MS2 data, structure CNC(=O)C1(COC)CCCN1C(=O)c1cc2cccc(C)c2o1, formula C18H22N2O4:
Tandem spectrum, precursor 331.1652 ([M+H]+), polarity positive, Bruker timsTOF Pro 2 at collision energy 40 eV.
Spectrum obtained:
short (<5%)	212.1075,213.1150,272.1287
medium (5-30%)	103.0542,240.1025
tall (>30%)	159.0447
